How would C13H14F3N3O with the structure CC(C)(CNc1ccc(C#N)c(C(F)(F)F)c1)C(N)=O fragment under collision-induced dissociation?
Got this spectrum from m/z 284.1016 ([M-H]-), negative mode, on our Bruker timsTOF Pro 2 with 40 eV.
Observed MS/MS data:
185.033 (999, C8H4F3N2-), 170.021 (301, C8H3F3N-), 86.062 (267, C4H8NO-), 199.049 (122, C9H6F3N2-), 239.081 (71, C12H10F3N2-), 212.069 (67, C11H9F3N-), 179.042 (33, C9H5F2N2-)
Ion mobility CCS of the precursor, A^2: 162.1
